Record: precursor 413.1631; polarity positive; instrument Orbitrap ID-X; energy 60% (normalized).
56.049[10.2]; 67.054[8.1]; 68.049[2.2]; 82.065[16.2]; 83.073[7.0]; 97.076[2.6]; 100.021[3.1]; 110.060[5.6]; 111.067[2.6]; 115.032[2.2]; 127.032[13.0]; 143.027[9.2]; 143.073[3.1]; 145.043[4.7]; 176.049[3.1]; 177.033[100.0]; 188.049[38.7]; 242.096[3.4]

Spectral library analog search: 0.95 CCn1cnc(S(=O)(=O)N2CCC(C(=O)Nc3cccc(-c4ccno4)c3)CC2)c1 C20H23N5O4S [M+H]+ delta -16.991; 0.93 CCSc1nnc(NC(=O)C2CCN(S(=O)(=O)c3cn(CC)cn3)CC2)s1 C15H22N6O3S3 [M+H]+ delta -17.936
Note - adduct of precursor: [M+H]+
Possible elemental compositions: C15H25N8O2PS (-0.1 ppm), C21H24N4O3S (-2.6 ppm), C18H34Cl2N2S2 (+4.3 ppm); 80 CHNOPSFCl formulas within 5 ppm
What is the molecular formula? C21H24N4O3S
Write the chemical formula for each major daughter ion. 188.049 C6H10N3O2S+, 143.027 C5H7N2OS+, 82.065 C5H8N+, 67.054 C5H7+, 56.049 C3H6N+
Which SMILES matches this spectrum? CCn1cnc(S(=O)(=O)N2CCC(C(=O)Nc3cccc4ccccc34)CC2)c1
Exam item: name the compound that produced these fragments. 1-[(1-ETHYL-1H-IMIDAZOL-4-YL)SULFONYL]-N-(NAPHTHALEN-1-YL)PIPERIDINE-4-CARBOXAMIDE
